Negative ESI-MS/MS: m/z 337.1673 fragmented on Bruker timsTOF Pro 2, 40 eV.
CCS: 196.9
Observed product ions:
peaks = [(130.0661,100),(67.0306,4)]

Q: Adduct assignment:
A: [M-H]-
Q: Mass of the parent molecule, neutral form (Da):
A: 338.1743
Q: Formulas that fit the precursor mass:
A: C10H24FN8O2P (+0.6 ppm), C19H22N4O2 (+0.9 ppm), C13H24F2N4O4 (-5.9 ppm); 39 CHNOPSFCl formulas within 10 ppm
Q: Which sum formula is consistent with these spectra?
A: C19H22N4O2
Q: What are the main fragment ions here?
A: 130.0661 C9H8N-; 67.0306 C3H3N2-
Q: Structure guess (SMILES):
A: N#CCc1ccccc1CC(=O)NC1CC(Cn2ccnc2)CC1O
